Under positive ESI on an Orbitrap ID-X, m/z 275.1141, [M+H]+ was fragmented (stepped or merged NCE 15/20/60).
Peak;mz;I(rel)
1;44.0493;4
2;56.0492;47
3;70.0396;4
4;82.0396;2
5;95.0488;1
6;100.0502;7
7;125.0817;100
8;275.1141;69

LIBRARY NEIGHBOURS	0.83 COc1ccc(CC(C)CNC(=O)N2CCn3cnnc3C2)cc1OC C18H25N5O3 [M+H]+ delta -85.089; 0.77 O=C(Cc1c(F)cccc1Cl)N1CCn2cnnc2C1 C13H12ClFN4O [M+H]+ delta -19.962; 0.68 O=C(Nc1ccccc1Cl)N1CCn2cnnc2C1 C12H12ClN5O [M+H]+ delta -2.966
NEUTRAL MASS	274.1066
FORMULA	C13H14N4O3
RDBE	9
SMILES	COc1ccc(O)c(C(=O)N2CCn3cnnc3C2)c1
